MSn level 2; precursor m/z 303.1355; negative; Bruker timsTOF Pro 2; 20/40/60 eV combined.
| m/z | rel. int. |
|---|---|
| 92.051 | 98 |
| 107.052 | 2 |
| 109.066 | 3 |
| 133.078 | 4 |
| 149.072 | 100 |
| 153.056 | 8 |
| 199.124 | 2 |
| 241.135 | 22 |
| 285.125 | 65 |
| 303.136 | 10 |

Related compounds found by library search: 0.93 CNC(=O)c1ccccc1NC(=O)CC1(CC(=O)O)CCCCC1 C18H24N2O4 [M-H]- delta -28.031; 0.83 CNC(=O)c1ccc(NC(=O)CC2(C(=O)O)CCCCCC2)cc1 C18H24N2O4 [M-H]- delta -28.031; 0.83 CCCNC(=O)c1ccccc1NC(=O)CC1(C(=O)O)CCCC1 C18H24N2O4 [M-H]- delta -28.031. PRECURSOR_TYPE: [M-H]-. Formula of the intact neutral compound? C16H20N2O4. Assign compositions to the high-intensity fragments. 285.125 C16H17N2O3-; 149.072 C8H9N2O-; 92.051 C6H6N-. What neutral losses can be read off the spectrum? H2O (water) to 285.125. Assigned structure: CNC(=O)c1ccccc1NC(=O)CC1(C(=O)O)CCCC1.
